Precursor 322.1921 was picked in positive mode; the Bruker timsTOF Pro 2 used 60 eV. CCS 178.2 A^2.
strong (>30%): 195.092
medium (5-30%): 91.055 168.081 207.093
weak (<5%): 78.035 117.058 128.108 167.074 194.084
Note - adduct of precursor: [M+H]+
Calculate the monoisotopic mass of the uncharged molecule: 321.1841
Which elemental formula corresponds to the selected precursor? C20H24N3O+
What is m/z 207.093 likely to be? C14H11N2+
Top-ranked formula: C20H23N3O
What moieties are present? alcohol, tertiary amine, benzene ring, pyridine, imidazole
State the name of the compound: 3-{[methyl({2-phenylimidazo[1,2-a]pyridin-3-yl}methyl)amino]methyl}cyclobutan-1-ol
Structure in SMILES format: c1cccn2c(CN(C)CC3CC(O)C3)c(-c3ccccc3)nc12
